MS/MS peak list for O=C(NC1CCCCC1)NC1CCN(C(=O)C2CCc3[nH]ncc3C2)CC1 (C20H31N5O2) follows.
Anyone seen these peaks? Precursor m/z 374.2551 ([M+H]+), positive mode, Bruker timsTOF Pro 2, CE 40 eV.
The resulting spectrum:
```
> 83.0866,4
> 84.0815,46
> 94.0658,4
> 100.1126,4
> 101.1079,31
> 121.0766,100
> 127.0872,13
> 149.0717,31
> 232.1460,6
> 249.1720,33
> 275.1516,20
```
Collision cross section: 196.9
